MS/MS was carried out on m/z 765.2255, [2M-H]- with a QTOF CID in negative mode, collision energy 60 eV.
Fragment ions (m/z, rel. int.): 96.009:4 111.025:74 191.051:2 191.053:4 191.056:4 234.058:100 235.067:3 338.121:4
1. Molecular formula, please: C21H18FNO5
2. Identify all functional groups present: carboxylic acid, amide, benzene ring, furan, aryl fluoride
3. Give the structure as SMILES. O=C(NCC(C(=O)O)c1ccccc1)c1ccc(COc2ccc(F)cc2)o1
